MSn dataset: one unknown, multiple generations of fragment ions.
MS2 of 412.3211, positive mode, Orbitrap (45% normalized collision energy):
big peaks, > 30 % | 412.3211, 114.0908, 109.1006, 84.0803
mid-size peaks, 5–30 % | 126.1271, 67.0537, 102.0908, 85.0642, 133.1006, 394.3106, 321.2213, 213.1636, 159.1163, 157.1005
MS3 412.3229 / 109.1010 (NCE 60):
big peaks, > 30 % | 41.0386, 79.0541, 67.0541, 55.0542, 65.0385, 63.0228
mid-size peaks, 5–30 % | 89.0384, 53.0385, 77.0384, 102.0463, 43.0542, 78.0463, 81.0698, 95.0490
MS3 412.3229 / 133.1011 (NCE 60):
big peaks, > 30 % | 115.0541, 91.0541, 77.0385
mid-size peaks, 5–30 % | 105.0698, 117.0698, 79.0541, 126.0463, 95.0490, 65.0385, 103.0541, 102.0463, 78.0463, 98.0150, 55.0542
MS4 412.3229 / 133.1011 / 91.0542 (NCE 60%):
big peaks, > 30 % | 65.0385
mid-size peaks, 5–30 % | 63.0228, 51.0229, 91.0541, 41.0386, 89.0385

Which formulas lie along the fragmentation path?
C27H42NO2+, minus C19H29NO2 gives C8H13+
C27H42NO2+, minus C17H29NO2 gives C10H13+, minus C3H6 gives C7H7+
Q: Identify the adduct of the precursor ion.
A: [M+H]+
Q: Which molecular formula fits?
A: C27H41NO2
Q: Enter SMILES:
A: CC1=C2CC3C(CC=C4CC(O)CCC43C)C2CCC12OC1CC(C)CNC1C2C
Q: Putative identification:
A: Cyclopamine
Q: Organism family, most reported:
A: Melanthiaceae
